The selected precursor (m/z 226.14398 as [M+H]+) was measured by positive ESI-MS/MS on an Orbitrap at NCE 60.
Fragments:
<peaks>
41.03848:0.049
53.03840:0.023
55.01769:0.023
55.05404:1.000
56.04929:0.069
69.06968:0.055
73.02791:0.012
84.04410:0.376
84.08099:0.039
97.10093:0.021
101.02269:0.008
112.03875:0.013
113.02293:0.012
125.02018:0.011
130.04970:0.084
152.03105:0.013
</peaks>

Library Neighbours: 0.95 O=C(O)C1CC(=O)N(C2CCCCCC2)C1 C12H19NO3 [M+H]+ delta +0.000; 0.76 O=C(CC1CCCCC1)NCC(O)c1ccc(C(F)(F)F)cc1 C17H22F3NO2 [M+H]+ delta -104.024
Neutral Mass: 225.1365
Formula: C12H19NO3
Fragments: 130.04970 C5H8NO3+; 84.04410 C4H6NO+; 69.06968 C5H9+; 56.04929 C3H6N+; 55.05404 C4H7+
Smiles: CC1CCC(N2CC(C(=O)O)CC2=O)CC1
